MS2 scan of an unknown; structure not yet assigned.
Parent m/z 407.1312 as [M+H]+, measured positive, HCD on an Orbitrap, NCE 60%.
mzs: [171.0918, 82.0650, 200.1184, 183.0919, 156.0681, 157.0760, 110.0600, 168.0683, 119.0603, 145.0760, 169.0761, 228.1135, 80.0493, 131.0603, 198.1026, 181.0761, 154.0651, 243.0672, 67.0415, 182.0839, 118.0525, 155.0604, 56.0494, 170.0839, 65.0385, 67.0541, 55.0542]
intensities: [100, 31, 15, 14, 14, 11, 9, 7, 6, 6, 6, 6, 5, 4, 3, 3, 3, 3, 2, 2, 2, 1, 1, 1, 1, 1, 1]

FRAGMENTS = 200.1184 C12H14N3+; 183.0919 C12H11N2+; 171.0918 C11H11N2+; 168.0683 C11H8N2+; 157.0760 C10H9N2+; 156.0681 C10H8N2+; 110.0600 C6H8NO+; 82.0650 C5H8N+
FORMULA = C22H16F2N4O2
GROUPS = amide; benzene ring; pyridine; aryl fluoride; alkyne
SMILES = C#Cc1cc(F)c(NC(=O)C(=O)N2CC=C(c3c[nH]c4ncccc34)CC2)c(F)c1
